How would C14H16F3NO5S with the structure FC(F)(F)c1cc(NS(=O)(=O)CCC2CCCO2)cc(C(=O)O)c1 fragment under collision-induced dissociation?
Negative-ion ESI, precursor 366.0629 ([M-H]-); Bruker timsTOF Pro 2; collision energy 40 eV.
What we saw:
158.023  315 C7H3F3N-
159.030  1000
160.038  644 C7H5F3N-
163.044  69 C6H11O3S-
175.025  115
203.020  281
204.028  638 C8H5F3NO2-
366.064  224 C14H15F3NO5S-
